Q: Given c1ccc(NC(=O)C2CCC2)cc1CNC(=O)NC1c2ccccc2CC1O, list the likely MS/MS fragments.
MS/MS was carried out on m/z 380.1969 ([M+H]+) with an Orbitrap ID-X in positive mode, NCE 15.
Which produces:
133.0647: 22, 150.0913: 100, 188.1073: 20, 205.1339: 46, 231.1136: 28, 248.1401: 38
